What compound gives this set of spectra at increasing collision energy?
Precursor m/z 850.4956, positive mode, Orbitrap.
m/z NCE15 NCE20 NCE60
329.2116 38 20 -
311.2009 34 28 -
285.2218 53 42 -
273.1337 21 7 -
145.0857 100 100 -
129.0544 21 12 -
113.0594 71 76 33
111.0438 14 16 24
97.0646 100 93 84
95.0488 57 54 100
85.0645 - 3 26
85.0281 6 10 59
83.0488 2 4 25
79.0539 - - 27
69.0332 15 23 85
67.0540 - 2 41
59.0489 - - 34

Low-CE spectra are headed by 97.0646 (C6H9O+); high-CE spectra are headed by 95.0488 (C6H7O+).
What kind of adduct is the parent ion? [M+NH4]+. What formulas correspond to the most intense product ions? 329.2116 C21H29O3+; 311.2009 C21H27O2+; 285.2218 C20H29O+; 273.1337 C13H21O6+; 145.0857 C7H13O3+; 129.0544 C6H9O3+; 113.0594 C6H9O2+; 111.0438 C6H7O2+. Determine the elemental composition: C45H68O14. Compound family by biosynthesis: Terpenoids / Steroids / Pregnane steroids. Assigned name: Marsdenoside B. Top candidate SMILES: CC=C(C)C(=O)OC1C2C3(C)CCC(OC4CC(OC)C(OC5OC(C)C(O)C(OC)C5O)C(C)O4)CC3CCC23OC32CCC(C(C)=O)C2(C)C1OC(=O)C(C)=CC. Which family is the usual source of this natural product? Apocynaceae.
